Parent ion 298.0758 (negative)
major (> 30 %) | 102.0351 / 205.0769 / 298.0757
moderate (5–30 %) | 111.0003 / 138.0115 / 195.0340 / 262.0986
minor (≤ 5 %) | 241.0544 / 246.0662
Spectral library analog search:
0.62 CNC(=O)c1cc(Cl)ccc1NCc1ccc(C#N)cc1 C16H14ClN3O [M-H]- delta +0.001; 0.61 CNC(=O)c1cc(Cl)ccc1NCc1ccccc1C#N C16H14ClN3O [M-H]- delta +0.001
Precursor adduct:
[M-H]-
MolecularFormula:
C16H14ClN3O
Elemental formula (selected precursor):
C16H13ClN3O-
Peak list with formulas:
262.0986 C16H12N3O-; 205.0769 C14H9N2-; 102.0351 C7H4N-
Sum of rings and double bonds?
11
Name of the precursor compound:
2-chloro-4-{[(4-cyanophenyl)methyl]amino}-N-methylbenzamide
Annotated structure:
CNC(=O)c1ccc(NCc2ccc(C#N)cc2)cc1Cl
Instrument:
Bruker timsTOF Pro 2
Which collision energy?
stepped 20/40/60 eV
CCS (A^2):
173.1
